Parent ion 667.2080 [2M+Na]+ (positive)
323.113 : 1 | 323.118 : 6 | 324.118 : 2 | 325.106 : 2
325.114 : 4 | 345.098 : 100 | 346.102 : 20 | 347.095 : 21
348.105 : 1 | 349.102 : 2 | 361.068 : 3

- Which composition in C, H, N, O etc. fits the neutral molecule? C16H19ClN2O3
- Which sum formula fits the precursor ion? C32H38Cl2N4NaO6+
- Unsaturation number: 8
- Instrument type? Bruker timsTOF Pro 2
- Which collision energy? 20 eV
- CCS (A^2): 231.4
